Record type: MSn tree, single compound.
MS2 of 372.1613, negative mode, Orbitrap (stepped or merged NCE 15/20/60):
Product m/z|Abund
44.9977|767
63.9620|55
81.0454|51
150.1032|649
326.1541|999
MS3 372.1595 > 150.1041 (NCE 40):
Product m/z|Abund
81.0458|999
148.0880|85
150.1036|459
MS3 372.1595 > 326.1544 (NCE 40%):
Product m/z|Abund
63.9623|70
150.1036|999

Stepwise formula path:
C16H26N3O5S- -(C8H14O5S)-> C8H12N3-
C16H26N3O5S- -(CH2O2)-> C15H24N3O3S-
1. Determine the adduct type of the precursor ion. [M+HCOO]-
2. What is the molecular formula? C15H25N3O3S
3. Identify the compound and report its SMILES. C1(CCS(=O)(=O)N2CCCC(c3ccn[nH]3)C2)CCCOC1
